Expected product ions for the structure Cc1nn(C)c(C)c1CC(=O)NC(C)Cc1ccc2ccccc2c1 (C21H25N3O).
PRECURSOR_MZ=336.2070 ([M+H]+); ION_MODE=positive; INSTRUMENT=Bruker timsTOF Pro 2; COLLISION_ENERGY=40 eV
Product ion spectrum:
# abundant (30-100%)
123.092 141.071
# less abundant (5-30%)
128.063 151.087 169.102 336.206
# low abundance (0-5%)
82.065 129.070 154.078 168.114
